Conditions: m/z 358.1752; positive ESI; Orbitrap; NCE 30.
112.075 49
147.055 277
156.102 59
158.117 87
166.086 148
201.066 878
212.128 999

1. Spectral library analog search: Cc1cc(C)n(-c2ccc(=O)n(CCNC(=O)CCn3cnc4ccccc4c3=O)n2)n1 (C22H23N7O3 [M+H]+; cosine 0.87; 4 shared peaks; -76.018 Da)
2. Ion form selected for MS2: [M+H]+
3. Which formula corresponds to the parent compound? C19H23N3O4
4. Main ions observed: 212.128 C11H18NO3+; 201.066 C11H9N2O2+; 147.055 C8H7N2O+
5. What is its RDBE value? 10
6. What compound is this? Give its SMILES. CCOC(=O)C1CCCN(C(=O)CCn2cnc3ccccc3c2=O)C1
